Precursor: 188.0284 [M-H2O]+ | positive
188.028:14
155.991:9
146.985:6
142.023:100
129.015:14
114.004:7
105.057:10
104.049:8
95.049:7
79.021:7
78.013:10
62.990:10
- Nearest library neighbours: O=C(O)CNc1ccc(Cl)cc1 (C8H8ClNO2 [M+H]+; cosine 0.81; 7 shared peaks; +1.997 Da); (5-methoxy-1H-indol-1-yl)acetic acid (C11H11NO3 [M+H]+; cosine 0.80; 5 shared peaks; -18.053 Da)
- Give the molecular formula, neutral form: C11H10O2S
- Can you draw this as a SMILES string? Cc1ccc2scc(CC(=O)O)c2c1
- MS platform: Orbitrap ID-X
- Energy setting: merged NCE 15/20/60
